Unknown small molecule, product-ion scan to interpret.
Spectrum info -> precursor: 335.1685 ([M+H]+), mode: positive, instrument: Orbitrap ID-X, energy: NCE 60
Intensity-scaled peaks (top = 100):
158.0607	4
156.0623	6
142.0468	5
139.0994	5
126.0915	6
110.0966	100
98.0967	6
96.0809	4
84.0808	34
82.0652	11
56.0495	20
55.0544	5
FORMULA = C17H20F2N4O
GROUPS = amide, tertiary amine, benzene ring, piperidine, pyrazole, aryl fluoride
SMILES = CC(C(=O)Nc1ccc(F)c(F)c1)N1CCCC(n2cccn2)C1
